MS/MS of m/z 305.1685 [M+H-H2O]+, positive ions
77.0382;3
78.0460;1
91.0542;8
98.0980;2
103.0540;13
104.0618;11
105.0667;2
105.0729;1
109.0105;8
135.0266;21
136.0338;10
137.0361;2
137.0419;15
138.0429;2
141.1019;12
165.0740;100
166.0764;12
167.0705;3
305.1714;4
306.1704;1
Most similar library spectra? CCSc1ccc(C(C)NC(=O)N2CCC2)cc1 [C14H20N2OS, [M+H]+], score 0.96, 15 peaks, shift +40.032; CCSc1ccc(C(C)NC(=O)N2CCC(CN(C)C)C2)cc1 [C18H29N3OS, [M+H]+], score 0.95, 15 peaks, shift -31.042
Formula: C17H26N2O2S
Precursor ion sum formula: C17H25N2OS+
Label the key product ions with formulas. 165.0740 C10H13S+, 137.0419 C8H9S+, 135.0266 C8H7S+
Anyone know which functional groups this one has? alcohol, urea, thioether, benzene ring
What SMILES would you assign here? O=C(NCC1CCC(O)C1)NC(C)c1ccc(SCC)cc1
Which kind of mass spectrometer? Bruker timsTOF Pro 2
CE: stepped 20/40/60 eV
CCS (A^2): 176.5
